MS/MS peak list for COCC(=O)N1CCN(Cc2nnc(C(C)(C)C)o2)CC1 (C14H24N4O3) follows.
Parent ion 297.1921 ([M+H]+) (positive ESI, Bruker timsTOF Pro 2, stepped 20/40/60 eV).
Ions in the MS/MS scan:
82.066/0.04 [C5H8N+]|99.092/0.02 [C5H11N2+]|111.092/0.07 [C6H11N2+]|116.071/0.07 [C5H10NO2+]|142.087/0.04 [C7H12NO2+]|171.114/1.00 [C8H15N2O2+]|297.193/0.05 [C14H25N4O3+]
Collision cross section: 177.4
